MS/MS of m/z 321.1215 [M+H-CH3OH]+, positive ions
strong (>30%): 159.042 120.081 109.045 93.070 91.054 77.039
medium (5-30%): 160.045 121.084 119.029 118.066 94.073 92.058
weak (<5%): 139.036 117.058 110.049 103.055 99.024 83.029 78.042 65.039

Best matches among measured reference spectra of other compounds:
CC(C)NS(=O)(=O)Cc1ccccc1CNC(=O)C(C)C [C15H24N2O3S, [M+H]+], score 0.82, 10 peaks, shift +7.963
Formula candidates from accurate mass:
C10H22Cl2N10 (-0.4 ppm), C18H19F3N2O2 (+1.6 ppm), C16H24F3O3P (-3.1 ppm), C11H24F3N2O5P (+8.4 ppm); 79 CHNOPSFCl formulas within 10 ppm
What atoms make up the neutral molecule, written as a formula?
C18H19F3N2O2
Identify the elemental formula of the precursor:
C17H16F3N2O+
Can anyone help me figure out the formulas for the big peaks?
120.081 C8H10N+; 93.070 C7H9+; 91.054 C7H7+
Structure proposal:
COCc1ccccc1CNC(=O)NCc1cccc(C(F)(F)F)c1
MS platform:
Bruker timsTOF Pro 2
Which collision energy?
60 eV
CCS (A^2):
168.2
